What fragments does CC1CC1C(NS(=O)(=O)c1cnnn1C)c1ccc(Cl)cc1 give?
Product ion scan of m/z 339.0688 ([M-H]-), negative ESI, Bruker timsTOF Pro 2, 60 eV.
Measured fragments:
[63.962, 113] "O2S-"
[64.970, 126] "HO2S-"
[77.965, 35] "NO2S-"
[80.051, 59] "C5H6N-"
[111.000, 999] "C6H4Cl-"
